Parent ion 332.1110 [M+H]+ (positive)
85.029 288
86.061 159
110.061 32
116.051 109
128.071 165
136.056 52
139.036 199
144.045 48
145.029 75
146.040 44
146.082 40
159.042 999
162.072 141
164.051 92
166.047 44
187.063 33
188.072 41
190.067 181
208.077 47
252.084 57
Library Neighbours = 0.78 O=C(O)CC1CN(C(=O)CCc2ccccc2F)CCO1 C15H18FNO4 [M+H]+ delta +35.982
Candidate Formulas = C11H22ClNO8 (+1.0 ppm), C15H16F3NO4 (+1.8 ppm), C16H17F4NS (+5.9 ppm), C13H16ClF2N5O (+7.8 ppm); 64 CHNOPSFCl formulas within 10 ppm
Formula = C15H16F3NO4
Fragments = 159.042 C8H6F3+, 128.071 C6H10NO2+, 85.029 C4H5O2+
Groups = carboxylic acid; amide; benzene ring; morpholine; trifluoromethyl
Smiles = O=C(O)CC1CN(C(=O)Cc2ccccc2C(F)(F)F)CCO1
Instrument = Bruker timsTOF Pro 2
Collision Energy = 40 eV
Ccs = 166.6
